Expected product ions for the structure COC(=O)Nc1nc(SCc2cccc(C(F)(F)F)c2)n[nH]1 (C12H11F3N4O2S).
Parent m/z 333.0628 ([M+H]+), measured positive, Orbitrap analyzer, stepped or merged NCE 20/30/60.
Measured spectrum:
88.0086 / 9, 109.0446 / 19 C7H6F+, 129.0228 / 7 C3H5N4S+, 130.0307 / 32, 159.0416 / 100 C8H6F3+
269.0669 / 13 C11H11F2N4S+, 313.0565 / 29 C12H11F2N4O2S+, 333.0625 / 72 C12H12F3N4O2S+
